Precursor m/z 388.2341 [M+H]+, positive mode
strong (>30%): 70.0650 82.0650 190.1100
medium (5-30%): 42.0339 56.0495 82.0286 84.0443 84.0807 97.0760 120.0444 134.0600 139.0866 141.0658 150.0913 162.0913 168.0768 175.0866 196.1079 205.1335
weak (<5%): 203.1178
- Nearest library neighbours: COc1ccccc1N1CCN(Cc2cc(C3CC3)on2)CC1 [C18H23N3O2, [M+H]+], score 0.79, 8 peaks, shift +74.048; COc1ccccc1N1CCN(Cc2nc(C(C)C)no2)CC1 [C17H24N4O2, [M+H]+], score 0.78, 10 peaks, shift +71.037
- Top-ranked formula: C20H29N5O3
- Assign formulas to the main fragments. 205.1335 C12H17N2O+, 196.1079 C9H14N3O2+, 162.0913 C10H12NO+, 82.0650 C5H8N+, 70.0650 C4H8N+
- Which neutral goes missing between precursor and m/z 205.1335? C8H13N3O2
- Into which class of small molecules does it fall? Organoheterocyclic compounds > Diazinanes > Piperazines
- Connectivity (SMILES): COc1ccccc1N1CCN(CCCNc2cc(=O)n(C)c(=O)n2C)CC1
- Compound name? urapidil
- Which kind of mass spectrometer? Orbitrap ID-X
- Energy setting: 60% (normalized)
